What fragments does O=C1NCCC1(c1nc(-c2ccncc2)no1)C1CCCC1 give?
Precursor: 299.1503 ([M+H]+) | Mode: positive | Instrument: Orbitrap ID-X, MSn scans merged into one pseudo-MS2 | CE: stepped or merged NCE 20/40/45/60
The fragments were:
42.0339 (3, C2H4N+), 51.0229 (12), 52.0182 (2, C3H2N+), 52.0307 (9, C4H4+), 56.0495 (2, C3H6N+), 66.0338 (5, C4H4N+), 78.0338 (5, C5H4N+), 79.0416 (19, C5H5N+), 105.0446 (41), 120.0555 (6, C6H6N3+), 121.0395 (100), 173.0585 (2, C9H7N3O+), 174.0662 (8, C9H8N3O+), 175.0741 (4, C9H9N3O+), 229.0721 (6, C11H9N4O2+), 299.1504 (81, C16H19N4O2+)
